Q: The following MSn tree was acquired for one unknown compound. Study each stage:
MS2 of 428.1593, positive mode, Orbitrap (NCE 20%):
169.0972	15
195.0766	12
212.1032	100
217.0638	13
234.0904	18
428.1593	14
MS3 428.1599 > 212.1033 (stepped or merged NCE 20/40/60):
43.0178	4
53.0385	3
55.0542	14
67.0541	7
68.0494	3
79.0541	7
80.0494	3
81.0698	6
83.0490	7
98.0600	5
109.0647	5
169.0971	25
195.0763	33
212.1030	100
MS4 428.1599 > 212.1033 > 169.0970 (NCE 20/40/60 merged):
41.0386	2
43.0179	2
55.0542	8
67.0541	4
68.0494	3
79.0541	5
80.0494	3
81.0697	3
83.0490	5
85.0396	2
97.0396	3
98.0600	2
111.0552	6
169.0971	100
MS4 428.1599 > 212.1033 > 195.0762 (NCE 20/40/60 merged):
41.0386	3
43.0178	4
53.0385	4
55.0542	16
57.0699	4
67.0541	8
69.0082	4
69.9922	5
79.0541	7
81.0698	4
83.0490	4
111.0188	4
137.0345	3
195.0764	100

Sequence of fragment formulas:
C20H22F4N3O3+ -(C11H8F4)-> C9H14N3O3+ -(CHNO)-> C8H13N2O2+
C20H22F4N3O3+ -(C11H8F4)-> C9H14N3O3+ -(H3N)-> C9H11N2O3+
1. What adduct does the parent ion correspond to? [M+H]+
2. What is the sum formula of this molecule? C20H21F4N3O3
3. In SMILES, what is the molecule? O=C(NCC1(c2cc(F)cc(C(F)(F)F)c2)CC1)Nc1cc(C2CCOCC2)on1
